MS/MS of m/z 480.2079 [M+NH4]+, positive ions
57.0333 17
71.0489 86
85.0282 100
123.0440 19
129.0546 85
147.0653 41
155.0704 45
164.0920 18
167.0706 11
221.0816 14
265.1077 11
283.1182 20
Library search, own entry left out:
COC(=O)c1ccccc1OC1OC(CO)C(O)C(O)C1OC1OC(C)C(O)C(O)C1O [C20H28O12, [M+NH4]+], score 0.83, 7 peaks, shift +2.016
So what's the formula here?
C20H30O12
Calculated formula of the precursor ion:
C20H34NO12+
Annotated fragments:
155.0704 C8H11O3+; 147.0653 C6H11O4+; 129.0546 C6H9O3+; 85.0282 C4H5O2+; 71.0489 C4H7O+
Class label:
Carbohydrates and carbohydrate conjugates
Propose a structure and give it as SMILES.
COc1ccc(OC2OC(COC3OC(C)C(O)C(O)C3O)C(O)C(O)C2O)cc1OC
Which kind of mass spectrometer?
Orbitrap ID-X
Collision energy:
NCE 20/30/60 merged
